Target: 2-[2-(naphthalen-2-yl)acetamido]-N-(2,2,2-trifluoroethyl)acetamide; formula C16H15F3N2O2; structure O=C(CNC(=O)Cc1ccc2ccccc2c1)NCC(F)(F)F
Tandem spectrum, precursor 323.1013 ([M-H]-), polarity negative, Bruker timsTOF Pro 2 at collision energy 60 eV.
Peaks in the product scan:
65.9994 3
68.9968 100 CF3-
83.0245 7 C3H3N2O-
83.0268 5
95.0251 13 C4H3N2O-
95.0292 6
115.0290 2
115.0325 7
115.0353 2
135.0370 22 C4H5F2N2O-
141.0712 4 C11H9-
155.0442 17 C4H6F3N2O-
167.0495 8 C12H7O-
167.0542 3
CCS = 177.9
